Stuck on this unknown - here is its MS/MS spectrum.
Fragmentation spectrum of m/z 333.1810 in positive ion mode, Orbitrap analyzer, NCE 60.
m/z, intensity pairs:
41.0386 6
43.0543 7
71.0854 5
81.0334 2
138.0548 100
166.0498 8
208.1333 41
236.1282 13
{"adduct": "[M+H]+", "formula": "C18H24N2O4", "smiles": "Cc1c(OCC(=O)NCc2ccco2)c(=O)ccn1CCC(C)C"}
